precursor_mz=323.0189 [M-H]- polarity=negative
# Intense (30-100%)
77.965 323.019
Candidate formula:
C10H16N2O4S3
Top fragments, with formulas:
77.965 NO2S-
Structure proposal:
CCNC1CC(C)S(=O)(=O)c2sc(S(N)(=O)=O)cc21
Assigned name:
dorzolamide
Instrument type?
Orbitrap ID-X
Energy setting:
NCE 30
